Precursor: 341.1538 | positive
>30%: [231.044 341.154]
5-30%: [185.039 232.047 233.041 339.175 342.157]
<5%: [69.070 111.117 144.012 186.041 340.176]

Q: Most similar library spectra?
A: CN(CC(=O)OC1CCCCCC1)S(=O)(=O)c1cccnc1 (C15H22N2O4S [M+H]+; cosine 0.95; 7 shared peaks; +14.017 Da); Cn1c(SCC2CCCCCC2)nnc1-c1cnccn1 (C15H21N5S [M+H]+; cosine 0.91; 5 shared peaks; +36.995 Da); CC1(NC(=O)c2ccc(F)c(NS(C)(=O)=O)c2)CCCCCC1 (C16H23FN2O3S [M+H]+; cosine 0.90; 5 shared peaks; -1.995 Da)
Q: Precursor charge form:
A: [M+H]+
Q: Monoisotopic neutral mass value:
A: 340.1457
Q: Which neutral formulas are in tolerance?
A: C16H30ClFS2 (+1.1 ppm), C16H24N2O4S (+2.5 ppm), C14H26FO6P (+4.2 ppm); 59 CHNOPSFCl formulas within 10 ppm
Q: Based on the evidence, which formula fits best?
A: C16H24N2O4S
Q: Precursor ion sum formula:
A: C16H25N2O4S+
Q: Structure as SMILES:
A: N(C)(CC(=O)OC1CCCCCCC1)S(=O)(=O)c1cccnc1
Q: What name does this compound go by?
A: cyclooctyl 2-(N-methylpyridine-3-sulfonamido)acetate
Q: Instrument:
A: Bruker timsTOF Pro 2
Q: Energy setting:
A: 20 eV
Q: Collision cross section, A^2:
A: 187.4
